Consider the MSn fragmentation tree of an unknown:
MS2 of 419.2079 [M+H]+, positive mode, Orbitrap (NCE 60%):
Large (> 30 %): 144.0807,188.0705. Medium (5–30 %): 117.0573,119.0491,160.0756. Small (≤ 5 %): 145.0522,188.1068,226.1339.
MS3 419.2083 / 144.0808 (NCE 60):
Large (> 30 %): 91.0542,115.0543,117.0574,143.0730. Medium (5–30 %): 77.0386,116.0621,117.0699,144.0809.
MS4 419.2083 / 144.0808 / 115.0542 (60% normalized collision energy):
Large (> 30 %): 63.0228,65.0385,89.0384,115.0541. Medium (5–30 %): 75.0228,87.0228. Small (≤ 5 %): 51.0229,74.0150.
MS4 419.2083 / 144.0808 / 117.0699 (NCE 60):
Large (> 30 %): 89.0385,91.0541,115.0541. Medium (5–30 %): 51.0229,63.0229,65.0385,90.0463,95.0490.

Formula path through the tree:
C24H27N4O3+, minus C14H17N3O3 gives C10H10N+, minus CH3N gives C9H7+
C24H27N4O3+, minus C14H17N3O3 gives C10H10N+, minus CHN gives C9H9+
1. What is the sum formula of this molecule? C24H26N4O3
2. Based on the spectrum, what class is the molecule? Organic acids and derivatives / Carboxylic acids and derivatives
3. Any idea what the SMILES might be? COc1ccc2c(c1)cc(C(=O)NC(C)C(=O)NCCc1c[nH]c3ccccc13)n2C
